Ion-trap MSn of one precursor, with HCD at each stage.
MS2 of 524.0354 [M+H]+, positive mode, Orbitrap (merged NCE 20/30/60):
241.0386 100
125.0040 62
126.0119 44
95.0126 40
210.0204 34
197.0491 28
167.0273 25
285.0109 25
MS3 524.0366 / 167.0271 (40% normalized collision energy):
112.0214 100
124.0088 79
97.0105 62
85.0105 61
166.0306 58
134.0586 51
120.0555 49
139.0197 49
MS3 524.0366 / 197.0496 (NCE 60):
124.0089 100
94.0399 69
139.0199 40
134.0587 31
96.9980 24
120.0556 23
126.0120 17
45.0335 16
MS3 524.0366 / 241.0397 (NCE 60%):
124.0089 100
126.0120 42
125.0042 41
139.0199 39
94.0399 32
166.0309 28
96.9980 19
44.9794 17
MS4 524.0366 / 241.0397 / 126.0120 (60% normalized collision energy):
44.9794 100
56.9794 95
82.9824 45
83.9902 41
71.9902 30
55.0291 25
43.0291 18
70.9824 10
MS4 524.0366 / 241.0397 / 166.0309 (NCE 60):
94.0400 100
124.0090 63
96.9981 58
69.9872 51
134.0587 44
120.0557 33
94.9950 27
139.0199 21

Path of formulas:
C19H18N5O7S3+, minus C12H11N3O6S2 gives C7H7N2OS+
C19H18N5O7S3+, minus C12H9NO6S2 gives C7H9N4OS+
{"formula": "C19H17N5O7S3", "class": "Organoheterocyclic compounds > Lactams > Beta lactams", "smiles": "S(CC1=C(C(=O)O)N2C(=O)C(NC(=O)C(=NOC)c3csc(N)n3)C2SC1)C(=O)c1ccco1", "name": "Ceftiofur"}
